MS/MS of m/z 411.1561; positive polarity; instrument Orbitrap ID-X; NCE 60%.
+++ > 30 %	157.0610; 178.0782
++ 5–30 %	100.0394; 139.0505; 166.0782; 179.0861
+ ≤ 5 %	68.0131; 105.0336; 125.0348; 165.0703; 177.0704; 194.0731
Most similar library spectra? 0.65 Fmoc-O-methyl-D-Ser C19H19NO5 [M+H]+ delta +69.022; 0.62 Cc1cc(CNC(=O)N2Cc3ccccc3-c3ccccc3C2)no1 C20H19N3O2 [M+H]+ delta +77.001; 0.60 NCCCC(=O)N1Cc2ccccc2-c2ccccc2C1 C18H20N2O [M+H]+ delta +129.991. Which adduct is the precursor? [M+H]+. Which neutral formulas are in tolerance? C22H22N2O6 (+2.5 ppm), C20H24F6S (-3.6 ppm), C10H22F4N8O3S (+4.0 ppm), C31H19F (+4.3 ppm); 90 CHNOPSFCl formulas within 5 ppm. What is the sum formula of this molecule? C22H22N2O6. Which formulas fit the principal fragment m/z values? 179.0861 C14H11+, 178.0782 C14H10+, 166.0782 C13H10+, 157.0610 C6H9N2O3+, 139.0505 C6H7N2O2+. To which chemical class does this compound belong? Benzene and substituted derivatives / Diphenylmethanes. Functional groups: carboxylic acid; methoxy; benzene ring; pyrimidine. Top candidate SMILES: c1(OC)cc(OC)nc(OC(C(=O)O)C(OC)(c2ccccc2)c2ccccc2)n1. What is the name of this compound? Darusentan.
